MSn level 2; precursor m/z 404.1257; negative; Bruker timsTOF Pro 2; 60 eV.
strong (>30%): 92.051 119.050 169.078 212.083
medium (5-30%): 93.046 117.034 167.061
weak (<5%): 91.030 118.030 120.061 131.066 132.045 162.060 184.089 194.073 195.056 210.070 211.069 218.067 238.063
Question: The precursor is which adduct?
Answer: [M+HCOO]-
Question: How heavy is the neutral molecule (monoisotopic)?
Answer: 359.1270
Question: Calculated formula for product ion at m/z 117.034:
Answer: C8H5O-
Question: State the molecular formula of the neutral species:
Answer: C21H17N3O3
Question: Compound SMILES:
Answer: O=C(Nc1ccncc1)c1cccc(NC(=O)C2Cc3ccccc3O2)c1
Question: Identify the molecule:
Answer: N-{3-[(pyridin-4-yl)carbamoyl]phenyl}-2,3-dihydro-1-benzofuran-2-carboxamide
